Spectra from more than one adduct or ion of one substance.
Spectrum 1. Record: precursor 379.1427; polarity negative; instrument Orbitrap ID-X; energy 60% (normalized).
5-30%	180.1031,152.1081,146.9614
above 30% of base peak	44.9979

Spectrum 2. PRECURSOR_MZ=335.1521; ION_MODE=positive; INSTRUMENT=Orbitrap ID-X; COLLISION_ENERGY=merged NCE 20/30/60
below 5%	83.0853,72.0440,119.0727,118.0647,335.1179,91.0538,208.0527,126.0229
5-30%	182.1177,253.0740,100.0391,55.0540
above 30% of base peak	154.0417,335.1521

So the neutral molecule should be 334.1445 from 379.1427 as [M+HCOO]-; 334.1448 from 335.1521 as [M+H]+.
Formula: C18H23ClN2O2
Fragments: from the [M+HCOO]- precursor, 180.1031 C10H14NO2-, 152.1081 C9H14NO-
Smiles: Cc1ccc(N2CC(C(=O)NC3CCCCC3)CC2=O)cc1Cl
Name: 1-(3-chloro-4-methylphenyl)-N-cyclohexyl-5-oxopyrrolidine-3-carboxamide
